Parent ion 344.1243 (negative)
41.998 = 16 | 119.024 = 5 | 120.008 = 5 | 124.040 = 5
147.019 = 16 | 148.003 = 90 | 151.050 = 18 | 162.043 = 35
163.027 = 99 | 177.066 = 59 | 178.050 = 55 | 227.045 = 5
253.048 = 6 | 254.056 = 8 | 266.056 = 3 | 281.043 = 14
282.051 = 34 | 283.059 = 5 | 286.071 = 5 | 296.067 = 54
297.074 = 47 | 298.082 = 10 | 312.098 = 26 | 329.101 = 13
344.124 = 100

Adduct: [M-H]-
Neutral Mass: 345.1325
Formula: C17H19N3O5
Fragments: 312.098 C16H14N3O4-, 296.067 C15H10N3O4-, 178.050 C9H8NO3-, 177.066 C9H9N2O2-, 162.043 C8H6N2O2-, 151.050 C7H7N2O2-, 147.019 C7H3N2O2-, 41.998 CNO-
Diagnostic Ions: 41.998 = cyanate
Smiles: COc1cc(OC)c(OC)cc1C=NNC(=O)c1ccc(=O)n(C)c1
Instrument: Orbitrap ID-X
Collision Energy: NCE 20/30/60 merged
